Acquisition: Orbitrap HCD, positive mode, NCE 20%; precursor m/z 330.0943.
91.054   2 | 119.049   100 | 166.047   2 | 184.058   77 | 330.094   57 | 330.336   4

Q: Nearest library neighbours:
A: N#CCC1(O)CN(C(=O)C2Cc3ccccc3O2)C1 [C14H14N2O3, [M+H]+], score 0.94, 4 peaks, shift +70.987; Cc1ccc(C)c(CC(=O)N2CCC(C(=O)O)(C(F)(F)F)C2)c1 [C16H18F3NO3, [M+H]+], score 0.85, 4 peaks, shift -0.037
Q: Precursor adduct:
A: [M+H]+
Q: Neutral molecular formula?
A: C15H14F3NO4
Q: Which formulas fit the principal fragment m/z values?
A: 184.058 C6H9F3NO2+; 119.049 C8H7O+
Q: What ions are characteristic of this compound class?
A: 91.054 = benzyl/tropylium
Q: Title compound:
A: 1-(2,3-dihydro-1-benzofuran-3-carbonyl)-3-(trifluoromethyl)pyrrolidine-3-carboxylic acid
Q: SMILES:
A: O=C(C1COc2ccccc21)N1CCC(C(=O)O)(C(F)(F)F)C1
